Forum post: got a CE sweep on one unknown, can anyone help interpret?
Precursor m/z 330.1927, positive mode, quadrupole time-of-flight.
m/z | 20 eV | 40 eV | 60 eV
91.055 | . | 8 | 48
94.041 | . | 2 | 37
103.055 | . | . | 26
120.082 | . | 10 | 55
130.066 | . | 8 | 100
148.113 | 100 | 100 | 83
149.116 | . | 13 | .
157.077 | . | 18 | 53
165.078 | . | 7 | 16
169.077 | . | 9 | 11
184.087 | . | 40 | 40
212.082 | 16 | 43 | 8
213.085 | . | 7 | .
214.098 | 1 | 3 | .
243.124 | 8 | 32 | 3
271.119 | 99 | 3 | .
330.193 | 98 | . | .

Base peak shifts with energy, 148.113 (C10H14N+) first, then 130.066 (C9H8N+) at the top of the ramp.
Note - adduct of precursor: [M+H]+. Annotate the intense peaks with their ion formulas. 271.119 C14H15N4O2+; 243.124 C13H15N4O+; 212.082 C12H10N3O+; 184.087 C11H10N3+; 165.078 C7H9N4O+; 157.077 C10H9N2+; 148.113 C10H14N+; 130.066 C9H8N+. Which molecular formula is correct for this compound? C17H23N5O2. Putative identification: 2-[ethyl(methyl)amino]-N-{1-[(methylcarbamoyl)methyl]-1H-pyrazol-4-yl}-2-phenylacetamide. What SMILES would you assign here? CCN(C)C(C(=O)Nc1cnn(CC(=O)NC)c1)c1ccccc1.
